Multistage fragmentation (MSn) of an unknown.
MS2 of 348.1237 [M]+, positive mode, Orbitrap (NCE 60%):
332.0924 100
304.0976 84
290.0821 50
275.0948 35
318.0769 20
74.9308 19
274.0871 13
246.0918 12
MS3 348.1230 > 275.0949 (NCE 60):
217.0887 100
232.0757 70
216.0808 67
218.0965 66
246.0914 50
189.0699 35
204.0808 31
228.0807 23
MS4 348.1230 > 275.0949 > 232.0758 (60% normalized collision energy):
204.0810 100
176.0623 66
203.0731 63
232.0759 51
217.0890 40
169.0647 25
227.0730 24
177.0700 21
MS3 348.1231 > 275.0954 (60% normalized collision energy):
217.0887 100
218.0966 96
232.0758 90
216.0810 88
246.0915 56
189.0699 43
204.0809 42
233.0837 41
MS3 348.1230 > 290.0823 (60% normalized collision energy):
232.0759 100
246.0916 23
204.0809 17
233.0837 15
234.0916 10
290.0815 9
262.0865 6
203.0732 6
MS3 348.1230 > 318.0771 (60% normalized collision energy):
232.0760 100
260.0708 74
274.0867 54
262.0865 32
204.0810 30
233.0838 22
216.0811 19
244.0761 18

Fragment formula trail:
C21H18NO4+ -(C3H5O2)-> C18H13NO2+ -(C2H3O)-> C16H10NO+
C21H18NO4+ -(C3H6O)-> C18H12NO3+
C21H18NO4+ -(C2H6)-> C19H12NO4+
Candidate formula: C21H18NO4+
Canonical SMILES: COc1cc2c[n+](C)c3c4cc5c(cc4ccc3c2cc1OC)OCO5
Name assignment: Nitidine
